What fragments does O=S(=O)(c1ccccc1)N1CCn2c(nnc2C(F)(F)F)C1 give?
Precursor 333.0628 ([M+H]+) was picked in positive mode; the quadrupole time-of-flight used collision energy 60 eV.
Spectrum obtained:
mz: 77.039 intensity: 13
mz: 91.011 intensity: 20
mz: 96.020 intensity: 2
mz: 118.022 intensity: 100 id: C3H2F2N3+
mz: 120.006 intensity: 2
mz: 138.028 intensity: 45 id: C3H3F3N3+
mz: 144.037 intensity: 25 id: C5H4F2N3+
mz: 150.028 intensity: 10 id: C4H3F3N3+
mz: 163.024 intensity: 4 id: C4H2F3N4+
mz: 164.043 intensity: 14 id: C5H5F3N3+
mz: 177.038 intensity: 2 id: C5H4F3N4+
mz: 191.054 intensity: 34 id: C6H6F3N4+
CCS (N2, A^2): 165.9
